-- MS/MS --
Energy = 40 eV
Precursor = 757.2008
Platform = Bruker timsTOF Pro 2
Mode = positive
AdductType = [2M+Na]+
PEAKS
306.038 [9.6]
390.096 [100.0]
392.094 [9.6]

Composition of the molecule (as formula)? C18H19F2NO3S.
